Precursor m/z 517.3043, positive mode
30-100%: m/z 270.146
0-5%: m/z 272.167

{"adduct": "[2M+Na]+", "neutral_mass": "247.1572", "formula": "C15H21NO2", "fragments": "270.146 C15H21NNaO2+", "instrument": "Bruker timsTOF Pro 2", "collision_energy": "40 eV", "ccs": "221.5"}
